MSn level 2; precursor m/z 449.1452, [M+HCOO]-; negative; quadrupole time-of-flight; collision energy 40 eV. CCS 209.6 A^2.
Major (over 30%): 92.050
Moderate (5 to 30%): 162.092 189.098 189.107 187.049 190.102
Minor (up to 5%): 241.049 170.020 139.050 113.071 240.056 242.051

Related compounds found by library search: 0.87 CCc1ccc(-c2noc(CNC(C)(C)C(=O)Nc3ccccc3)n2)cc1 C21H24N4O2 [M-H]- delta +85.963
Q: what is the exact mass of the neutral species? 404.1460
Formula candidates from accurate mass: C19H24ClF3N2O2 (-2.1 ppm), C20H19F3N4O2 (+2.4 ppm), C16H33ClO5S2 (+3.0 ppm), C18H25FO9 (-3.1 ppm), C18H24N6OS2 (+4.2 ppm); 154 CHNOPSFCl formulas within 10 ppm
Determine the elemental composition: C20H19F3N4O2
Best-matching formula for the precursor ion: C21H20F3N4O4-
What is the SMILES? CC(C)(NCc1nc(-c2cccc(C(F)(F)F)c2)no1)C(=O)Nc1ccccc1
